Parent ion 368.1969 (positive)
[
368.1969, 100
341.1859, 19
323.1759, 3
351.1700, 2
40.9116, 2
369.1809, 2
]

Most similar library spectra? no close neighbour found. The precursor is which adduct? [M+H]+. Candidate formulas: C21H25N3O3 (+0.1 ppm), C16H26ClN7O (+2.4 ppm), C21H28ClF2N (+4.9 ppm); 25 CHNOPSFCl formulas within 5 ppm. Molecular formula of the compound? C21H25N3O3. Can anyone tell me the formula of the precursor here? C21H26N3O3+. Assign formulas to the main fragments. 323.1759 C20H23N2O2+. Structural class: Diazines / Pyrazines. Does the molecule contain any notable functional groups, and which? carboxylic acid; amide; benzene ring. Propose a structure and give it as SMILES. Cc1nc(C)c(-c2ccc(C3CCC(CC(=O)O)CC3)cc2)nc1C(N)=O. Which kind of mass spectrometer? Orbitrap ID-X. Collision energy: NCE 20%.
